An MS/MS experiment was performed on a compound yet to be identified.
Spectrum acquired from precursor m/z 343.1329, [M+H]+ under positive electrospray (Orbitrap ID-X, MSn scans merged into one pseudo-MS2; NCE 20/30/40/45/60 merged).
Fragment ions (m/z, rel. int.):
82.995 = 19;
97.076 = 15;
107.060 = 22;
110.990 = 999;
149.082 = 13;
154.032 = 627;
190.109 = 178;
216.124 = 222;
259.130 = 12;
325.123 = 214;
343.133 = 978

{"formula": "C16H18N6OS", "smiles": "Cc1cc(C)n(-c2ccc(NCCNC(=O)c3cccs3)nn2)n1"}
